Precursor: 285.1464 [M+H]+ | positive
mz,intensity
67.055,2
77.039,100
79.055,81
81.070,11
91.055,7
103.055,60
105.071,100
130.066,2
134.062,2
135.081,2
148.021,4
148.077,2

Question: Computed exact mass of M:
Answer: 284.1386
Question: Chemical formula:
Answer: C14H16N6O
Question: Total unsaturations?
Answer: 10
Question: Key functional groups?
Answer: methoxy, benzene ring
Question: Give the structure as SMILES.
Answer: COc1ccc(C)cc1CN(C)c1ccc2nnnn2n1
Question: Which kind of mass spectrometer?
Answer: Bruker timsTOF Pro 2
Question: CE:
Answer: 60 eV
Question: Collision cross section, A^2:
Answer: 167.6
